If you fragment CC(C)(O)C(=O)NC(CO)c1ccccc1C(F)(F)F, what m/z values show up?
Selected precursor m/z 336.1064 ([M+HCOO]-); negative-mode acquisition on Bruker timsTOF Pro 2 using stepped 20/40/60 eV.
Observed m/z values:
142.030 (9, C9H4NO-), 145.028 (52, C7H4F3-), 162.036 (12, C9H5FNO-), 260.090 (100, C12H13F3NO2-), 290.101 (23, C13H15F3NO3-)
